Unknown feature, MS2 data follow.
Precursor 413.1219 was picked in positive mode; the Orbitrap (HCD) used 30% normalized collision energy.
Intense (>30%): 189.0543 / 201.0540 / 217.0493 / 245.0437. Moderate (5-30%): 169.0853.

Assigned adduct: [M+H]+. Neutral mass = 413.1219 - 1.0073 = 412.1146 Da.
Of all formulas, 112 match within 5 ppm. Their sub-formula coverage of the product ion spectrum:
C16H21N4O7P -0.4 ppm, 100%
C17H21ClN4O6 -0.8 ppm, 100%
C15H17FN6O7 +0.8 ppm, 100%
C22H20O8 -2.9 ppm, 100%
Tied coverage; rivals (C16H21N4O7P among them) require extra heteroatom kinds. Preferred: C22H20O8, -2.9 ppm, RDBE 13.
Here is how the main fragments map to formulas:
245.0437 C13H9O5+, loss of C9H12O3
217.0493 C12H9O4+, loss of C10H12O4
201.0540 C12H9O3+, loss of C10H12O5
189.0543 C11H9O3+, loss of C11H12O5
169.0853 C9H13O3+, loss of C13H8O5
Bond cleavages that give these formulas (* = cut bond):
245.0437 *C1c2cc3c(cc2C(=O)C2COC(=O)C21)OCO3
169.0853 *c1cc(OC)c(OC)c(OC)c1
Result: Podophyllotoxone | C22H20O8 | COc1cc(C2c3cc4c(cc3C(=O)C3COC(=O)C32)OCO4)cc(OC)c1OC
Why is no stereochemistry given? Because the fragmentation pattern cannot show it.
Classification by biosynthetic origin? Shikimates and Phenylpropanoids / Lignans / Arylnaphthalene and aryltetralin lignans
Reported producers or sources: Sinopodophyllum hexandrum, Podophyllum peltatum, Dysosma versipellis, Dysosma pleiantha and others
